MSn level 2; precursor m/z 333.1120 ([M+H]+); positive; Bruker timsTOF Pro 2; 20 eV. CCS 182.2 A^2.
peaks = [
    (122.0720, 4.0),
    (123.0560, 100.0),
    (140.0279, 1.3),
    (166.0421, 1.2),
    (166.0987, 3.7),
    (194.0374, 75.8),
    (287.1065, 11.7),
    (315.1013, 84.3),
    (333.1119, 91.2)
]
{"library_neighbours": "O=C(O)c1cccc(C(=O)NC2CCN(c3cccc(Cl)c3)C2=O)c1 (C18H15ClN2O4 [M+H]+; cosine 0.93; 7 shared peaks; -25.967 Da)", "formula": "C16H17ClN4O2", "neutral_losses": "H2O (water) to 315.1013", "smiles": "Cc1cc(C(=O)NC2CCN(c3ccc(Cl)cc3)C2=O)nn1C", "name": "N-[1-(4-chlorophenyl)-2-oxopyrrolidin-3-yl]-1,5-dimethyl-1H-pyrazole-3-carboxamide"}
